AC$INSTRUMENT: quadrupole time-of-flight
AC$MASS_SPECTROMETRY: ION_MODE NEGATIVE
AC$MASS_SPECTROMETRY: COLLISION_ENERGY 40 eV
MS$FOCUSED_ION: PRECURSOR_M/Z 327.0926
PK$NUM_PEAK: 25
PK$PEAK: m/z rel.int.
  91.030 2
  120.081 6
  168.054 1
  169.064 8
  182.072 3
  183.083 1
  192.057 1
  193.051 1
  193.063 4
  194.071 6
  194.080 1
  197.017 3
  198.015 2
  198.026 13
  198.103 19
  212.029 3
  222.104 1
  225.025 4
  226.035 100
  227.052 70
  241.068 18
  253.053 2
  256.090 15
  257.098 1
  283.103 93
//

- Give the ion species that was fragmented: [M-H]-
- Determine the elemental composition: C16H16N4O2S
- Report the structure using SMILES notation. CCC(C)n1ncc2c(C(=O)O)cc(C=Cc3nccs3)nc21
